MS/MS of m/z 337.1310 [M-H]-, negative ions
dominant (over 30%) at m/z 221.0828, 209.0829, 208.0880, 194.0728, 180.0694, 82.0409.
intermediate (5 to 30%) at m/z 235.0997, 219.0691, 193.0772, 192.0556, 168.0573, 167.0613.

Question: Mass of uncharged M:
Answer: 338.1379
Question: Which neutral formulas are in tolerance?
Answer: C18H18N4O3 (+1.1 ppm), C17H23ClN2O3 (-4.3 ppm), C16H25F3S2 (+9.8 ppm); 56 CHNOPSFCl formulas within 10 ppm
Question: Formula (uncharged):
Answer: C18H18N4O3
Question: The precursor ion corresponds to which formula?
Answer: C18H17N4O3-
Question: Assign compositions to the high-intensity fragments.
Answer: 235.0997 C14H11N4-; 221.0828 C13H9N4-; 209.0829 C12H9N4-; 208.0880 C13H10N3-; 194.0728 C12H8N3-
Question: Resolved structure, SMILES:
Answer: COC1(C(=O)O)CCN(c2cc(-c3ccccc3)nc3ccnn23)C1
Question: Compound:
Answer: 3-methoxy-1-{5-phenylpyrazolo[1,5-a]pyrimidin-7-yl}pyrrolidine-3-carboxylic acid
Question: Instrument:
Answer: Bruker timsTOF Pro 2
Question: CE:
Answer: 60 eV
Question: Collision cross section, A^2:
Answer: 189.0
